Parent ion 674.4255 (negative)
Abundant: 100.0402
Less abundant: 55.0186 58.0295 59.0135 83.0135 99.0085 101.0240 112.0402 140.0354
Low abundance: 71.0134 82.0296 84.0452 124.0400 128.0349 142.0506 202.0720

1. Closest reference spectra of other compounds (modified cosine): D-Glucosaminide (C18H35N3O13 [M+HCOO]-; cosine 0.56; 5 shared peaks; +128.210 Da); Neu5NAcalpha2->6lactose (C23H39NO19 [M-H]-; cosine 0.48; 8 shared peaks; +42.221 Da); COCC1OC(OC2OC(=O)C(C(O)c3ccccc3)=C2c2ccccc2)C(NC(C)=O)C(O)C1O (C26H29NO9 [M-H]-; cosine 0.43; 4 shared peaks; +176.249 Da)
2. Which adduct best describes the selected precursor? [M-H]-
3. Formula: C38H61NO9
4. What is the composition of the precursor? C38H60NO9-
5. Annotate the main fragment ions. 140.0354 C6H6NO3-; 112.0402 C5H6NO2-; 101.0240 C4H5O3-; 100.0402 C4H6NO2-; 99.0085 C4H3O3-; 83.0135 C4H3O2-; 59.0135 C2H3O2-; 58.0295 C2H4NO-
6. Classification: Terpene glycosides
7. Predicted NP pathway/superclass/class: Terpenoids; Triterpenoids; Oleanane triterpenoids
8. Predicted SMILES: CC(=O)NC1C(OC2CCC3(C)C(CCC4(C)C3CC=C3C5CC(C)(C)CCC5(C(=O)O)C(O)CC34C)C2(C)C)OC(CO)C(O)C1O
9. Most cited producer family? Fabaceae
10. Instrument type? Orbitrap ID-X
11. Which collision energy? NCE 60%
